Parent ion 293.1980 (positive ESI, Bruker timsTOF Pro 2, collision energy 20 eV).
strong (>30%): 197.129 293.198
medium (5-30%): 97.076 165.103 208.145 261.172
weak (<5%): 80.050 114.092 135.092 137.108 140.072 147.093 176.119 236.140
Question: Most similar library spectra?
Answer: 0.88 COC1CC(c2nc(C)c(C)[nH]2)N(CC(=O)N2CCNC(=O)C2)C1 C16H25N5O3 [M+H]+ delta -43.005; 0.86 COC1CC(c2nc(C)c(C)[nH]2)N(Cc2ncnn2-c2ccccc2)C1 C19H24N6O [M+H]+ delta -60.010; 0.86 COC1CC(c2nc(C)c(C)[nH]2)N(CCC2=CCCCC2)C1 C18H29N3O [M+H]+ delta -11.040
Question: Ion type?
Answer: [M+H]+
Question: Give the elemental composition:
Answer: C15H24N4O2
Question: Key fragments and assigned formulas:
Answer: 261.172 C14H21N4O+, 208.145 C11H18N3O+, 197.129 C10H17N2O2+, 165.103 C9H13N2O+, 97.076 C5H9N2+
Question: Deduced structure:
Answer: COC1CC(c2nc(C)c(C)[nH]2)N(CC(=O)NC2CC2)C1
